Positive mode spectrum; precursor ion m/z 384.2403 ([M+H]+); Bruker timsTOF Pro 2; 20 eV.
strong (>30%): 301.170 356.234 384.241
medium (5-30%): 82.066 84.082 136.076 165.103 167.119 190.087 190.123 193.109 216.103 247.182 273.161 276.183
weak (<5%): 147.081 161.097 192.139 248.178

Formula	C21H29N5O2
Fragments	276.183 C14H22N5O+, 84.082 C5H10N+, 82.066 C5H8N+
Diagnostic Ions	84.082 = tetrahydropyridinium (piperidine type)
Groups	amide; secondary amine; benzene ring; piperidine
Smiles	Cc1ccc(OC2CCN(C(=O)c3nnn(C4CCNCC4)c3C)CC2)cc1
